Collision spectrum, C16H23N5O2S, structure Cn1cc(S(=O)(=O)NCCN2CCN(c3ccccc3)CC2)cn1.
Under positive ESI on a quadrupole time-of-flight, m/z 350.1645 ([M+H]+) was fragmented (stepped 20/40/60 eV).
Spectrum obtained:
70.065 / 3
77.039 / 6
84.081 / 13
104.050 / 13
120.081 / 10
132.081 / 18
145.007 / 28
160.100 / 12
175.123 / 13
188.049 / 6
189.139 / 7
350.165 / 100
Collision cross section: 185.3
